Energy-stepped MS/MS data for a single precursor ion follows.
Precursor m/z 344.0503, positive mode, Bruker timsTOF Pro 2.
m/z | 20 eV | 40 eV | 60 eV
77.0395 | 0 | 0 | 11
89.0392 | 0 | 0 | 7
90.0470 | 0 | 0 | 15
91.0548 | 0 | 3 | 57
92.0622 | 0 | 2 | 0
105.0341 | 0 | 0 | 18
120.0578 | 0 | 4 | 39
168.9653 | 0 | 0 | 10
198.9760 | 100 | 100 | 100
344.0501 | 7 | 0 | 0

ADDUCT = [M+H]+
FRAGMENTS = 198.9760 C8H8BrO+; 168.9653 C7H6Br+; 120.0578 C8H8O+; 105.0341 C7H5O+; 91.0548 C7H7+; 90.0470 C7H6+; 77.0395 C6H5+
FORMULA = C14H18BrNO4
SMILES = COC(=O)C1CC(O)CN1Cc1ccc(OC)cc1Br
